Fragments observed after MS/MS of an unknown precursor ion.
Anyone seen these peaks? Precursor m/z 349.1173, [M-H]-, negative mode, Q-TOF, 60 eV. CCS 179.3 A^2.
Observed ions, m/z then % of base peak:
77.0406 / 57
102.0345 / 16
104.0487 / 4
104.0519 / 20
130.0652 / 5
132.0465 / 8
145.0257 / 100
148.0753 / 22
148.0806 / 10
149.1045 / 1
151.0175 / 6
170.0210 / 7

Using [M-H]-, the arithmetic 349.1173 + 1.0073 gives 350.1246 Da for M.
Accurate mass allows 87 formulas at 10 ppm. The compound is C18H17F3N2O2 (+1.0 ppm, 10 rings plus double bonds).
Fragment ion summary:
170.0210 C8H3F3N-, loss of C10H13NO2
148.0753 C9H10NO-, loss of C9H6F3NO
145.0257 C7H4F3-, loss of C11H12N2O2
130.0652 C9H8N-, loss of C9H8F3NO2
104.0487 C7H6N-, loss of C11H10F3NO2
102.0345 C7H4N-, loss of C11H12F3NO2
Structural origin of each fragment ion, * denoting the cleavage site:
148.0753 *CC(=O)NCc1ccccc1
145.0257 *c1cccc(C(F)(F)F)c1
104.0487 *NCc1ccccc1
All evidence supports C18H17F3N2O2 with the connectivity O=C(CCNC(=O)c1cccc(C(F)(F)F)c1)NCc1ccccc1.
